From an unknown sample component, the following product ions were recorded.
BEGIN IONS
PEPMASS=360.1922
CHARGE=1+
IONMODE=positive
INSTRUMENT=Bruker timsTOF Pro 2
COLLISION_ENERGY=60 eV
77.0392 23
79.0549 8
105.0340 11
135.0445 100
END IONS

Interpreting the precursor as [M+H]+ gives M = 360.1922 - 1.0073, i.e. 359.1849 Da.
There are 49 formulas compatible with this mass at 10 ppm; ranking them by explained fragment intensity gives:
C12H25N9O2S -0.7 ppm, 100%
C19H25N3O4 +1.2 ppm, 100%
C19H26ClN5 -7.7 ppm, 100%
The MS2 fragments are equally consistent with C19H25N3O4 and with C19H26ClN5; C19H25N3O4 is the formula (+1.2 ppm, RDBE 9).
Fragment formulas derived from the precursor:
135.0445 C8H7O2+, loss of C11H19N3O2; methylenedioxybenzyl or methoxybenzoyl
105.0340 C7H5O+, loss of C12H21N3O3
79.0549 C6H7+, loss of C13H19N3O4
77.0392 C6H5+, loss of C13H21N3O4; phenyl
Q: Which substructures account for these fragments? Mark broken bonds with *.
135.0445 *Cc1ccc2c(c1)OCO2
Thus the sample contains 1-[(1,3-dioxaindan-5-yl)methoxy]-3-[4-(1H-pyrazol-4-yl)piperidin-1-yl]propan-2-ol (C19H25N3O4), drawn as OC(COCc1ccc2c(c1)OCO2)CN1CCC(c2cn[nH]c2)CC1.
FYI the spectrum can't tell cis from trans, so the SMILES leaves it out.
